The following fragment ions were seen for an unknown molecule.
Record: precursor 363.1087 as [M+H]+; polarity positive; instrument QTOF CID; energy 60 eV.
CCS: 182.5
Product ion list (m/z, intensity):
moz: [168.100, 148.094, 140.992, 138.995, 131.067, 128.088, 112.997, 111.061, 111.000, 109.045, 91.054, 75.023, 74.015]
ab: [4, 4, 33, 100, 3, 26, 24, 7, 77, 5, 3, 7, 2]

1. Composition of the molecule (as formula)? C16H18ClF3N2O2
2. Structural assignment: O=C(NCC(=O)N1CCC(C(F)(F)F)C1(C)C)c1cccc(Cl)c1
